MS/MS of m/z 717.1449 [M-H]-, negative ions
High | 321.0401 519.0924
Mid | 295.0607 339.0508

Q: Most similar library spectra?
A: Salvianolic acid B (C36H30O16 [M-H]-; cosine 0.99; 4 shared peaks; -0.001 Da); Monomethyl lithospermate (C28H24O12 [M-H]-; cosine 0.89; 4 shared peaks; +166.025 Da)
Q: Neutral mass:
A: 718.1534
Q: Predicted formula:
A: C36H30O16
Q: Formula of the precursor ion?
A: C36H29O16-
Q: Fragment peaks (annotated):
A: 519.0924 C27H19O11-; 339.0508 C18H11O7-; 321.0401 C18H9O6-; 295.0607 C17H11O5-
Q: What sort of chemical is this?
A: Phenylpropanoids and polyketides > Stilbenes
Q: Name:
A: Salvianolic acid E
Q: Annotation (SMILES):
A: O=C(C=Cc1ccc(O)c(O)c1C(=Cc1ccc(O)c(O)c1)C(=O)OC(Cc1ccc(O)c(O)c1)C(=O)O)OC(Cc1ccc(O)c(O)c1)C(=O)O
Q: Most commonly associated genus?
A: Salvia
Q: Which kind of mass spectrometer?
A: Orbitrap ID-X
Q: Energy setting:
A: 20% (normalized)
